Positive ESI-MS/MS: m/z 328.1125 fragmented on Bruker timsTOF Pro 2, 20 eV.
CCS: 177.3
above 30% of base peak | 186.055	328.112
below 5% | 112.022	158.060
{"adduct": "[M+H]+", "formula": "C17H17N3O2S", "rdbe": "11", "groups": "amide; pyridine; furan; thiazole", "smiles": "Cc1nc(CN(C)C(=O)c2ccc(-c3ccco3)nc2C)cs1"}
